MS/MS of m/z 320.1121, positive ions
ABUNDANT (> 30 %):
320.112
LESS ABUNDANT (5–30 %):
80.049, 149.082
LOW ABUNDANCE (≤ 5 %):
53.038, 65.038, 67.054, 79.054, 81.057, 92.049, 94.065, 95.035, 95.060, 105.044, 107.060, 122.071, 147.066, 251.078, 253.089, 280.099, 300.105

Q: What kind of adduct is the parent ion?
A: [M+H]+
Q: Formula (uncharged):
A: C15H12F3N5
Q: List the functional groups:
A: aniline nitrogen, benzene ring, pyrimidine, trifluoromethyl
Q: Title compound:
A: N-(3-(trifluoromethyl)phenyl)-6,7-dihydro-5H-cyclopenta(d)(1,2,4)triazolo(1,5-a)pyrimidin-8-amine
Q: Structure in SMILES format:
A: FC(F)(F)c1cccc(Nc2c3c(nc4ncnn24)CCC3)c1
Q: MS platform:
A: Orbitrap ID-X
Q: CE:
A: stepped or merged NCE 20/60
